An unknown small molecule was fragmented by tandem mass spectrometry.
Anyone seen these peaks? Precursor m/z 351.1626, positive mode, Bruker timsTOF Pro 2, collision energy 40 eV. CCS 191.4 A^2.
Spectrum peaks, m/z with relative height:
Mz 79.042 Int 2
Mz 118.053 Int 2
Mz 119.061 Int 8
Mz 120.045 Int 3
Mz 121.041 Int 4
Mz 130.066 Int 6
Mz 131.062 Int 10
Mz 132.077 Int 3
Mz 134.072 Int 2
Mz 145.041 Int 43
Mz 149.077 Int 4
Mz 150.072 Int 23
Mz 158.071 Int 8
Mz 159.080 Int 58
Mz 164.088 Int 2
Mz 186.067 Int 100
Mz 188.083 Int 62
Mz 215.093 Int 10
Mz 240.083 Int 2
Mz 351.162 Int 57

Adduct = [M+H]+
Neutral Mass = 350.1543
Precursor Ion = C20H20FN4O+
Fragments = 188.083 C10H10N3O+; 186.067 C10H8N3O+; 159.080 C11H11O+
Formula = C20H19FN4O
Rdbe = 13
Groups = amide; benzene ring; pyridine; pyrazole; aryl fluoride
Smiles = Cc1c(C(=O)N2CCc3cccc(F)c3C2C)cnn1-c1ccncc1
